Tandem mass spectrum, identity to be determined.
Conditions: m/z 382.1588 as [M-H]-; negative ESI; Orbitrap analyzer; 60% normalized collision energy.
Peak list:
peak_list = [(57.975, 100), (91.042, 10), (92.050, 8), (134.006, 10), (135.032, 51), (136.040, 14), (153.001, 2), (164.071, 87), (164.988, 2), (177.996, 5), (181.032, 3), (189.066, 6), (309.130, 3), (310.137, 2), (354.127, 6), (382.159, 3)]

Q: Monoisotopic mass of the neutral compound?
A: 383.1667
Q: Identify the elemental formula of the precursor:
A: C21H24N3O2S-
Q: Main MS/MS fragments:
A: 354.127 C19H20N3O2S-, 164.071 C9H10NO2-, 136.040 C7H6NO2-, 135.032 C7H5NO2-, 134.006 C7H4NS-, 92.050 C6H6N-, 91.042 C6H5N-, 57.975 CNS-
Q: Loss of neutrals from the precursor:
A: C2H4 (ethylene) to 354.127
Q: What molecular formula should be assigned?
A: C21H25N3O2S
Q: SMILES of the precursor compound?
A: CCOC(=O)c1ccc(NC(=S)N2CCN(Cc3ccccc3)CC2)cc1
